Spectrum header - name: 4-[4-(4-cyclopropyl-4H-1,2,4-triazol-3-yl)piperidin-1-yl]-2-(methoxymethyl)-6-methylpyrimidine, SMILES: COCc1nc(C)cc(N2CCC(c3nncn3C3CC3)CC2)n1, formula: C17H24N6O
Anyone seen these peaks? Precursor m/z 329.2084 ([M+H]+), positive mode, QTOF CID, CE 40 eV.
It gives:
82.066 [5] [C5H8N+]
106.066 [4]
107.062 [6] [C6H7N2+]
136.088 [8] [C7H10N3+]
147.092 [5] [C9H11N2+]
149.095 [3]
160.088 [4] [C9H10N3+]
162.103 [5] [C9H12N3+]
176.119 [6] [C10H14N3+]
188.119 [100] [C11H14N3+]
269.177 [5]
329.209 [60] [C17H25N6O+]
CCS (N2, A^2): 180.2
